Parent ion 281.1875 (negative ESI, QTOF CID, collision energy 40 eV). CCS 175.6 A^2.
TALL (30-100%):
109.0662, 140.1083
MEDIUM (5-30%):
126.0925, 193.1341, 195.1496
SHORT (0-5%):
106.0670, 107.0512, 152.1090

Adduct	[M-H]-
Formula	C15H26N2O3
Precursor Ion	C15H25N2O3-
Fragments	195.1496 C11H19N2O-, 193.1341 C11H17N2O-, 140.1083 C8H14NO-, 126.0925 C7H12NO-, 109.0662 C7H9O-
Smiles	CC(CC(=O)O)N1CCN(C(=O)CCC2CCC2)CC1
